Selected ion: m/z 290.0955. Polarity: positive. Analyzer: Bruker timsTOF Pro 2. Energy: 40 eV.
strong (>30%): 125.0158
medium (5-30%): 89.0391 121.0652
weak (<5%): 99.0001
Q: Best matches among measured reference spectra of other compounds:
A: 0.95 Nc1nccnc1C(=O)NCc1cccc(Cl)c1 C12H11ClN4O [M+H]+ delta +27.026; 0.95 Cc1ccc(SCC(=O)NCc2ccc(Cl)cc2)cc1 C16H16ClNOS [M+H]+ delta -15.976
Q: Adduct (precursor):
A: [M+H]+
Q: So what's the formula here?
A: C16H16ClNO2
Q: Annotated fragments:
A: 125.0158 C7H6Cl+, 121.0652 C8H9O+, 89.0391 C7H5+
Q: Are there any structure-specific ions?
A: 125.0158 = chlorobenzyl, 121.0652 = methoxybenzyl
Q: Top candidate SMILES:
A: COc1ccc(CC(=O)NCc2cccc(Cl)c2)cc1
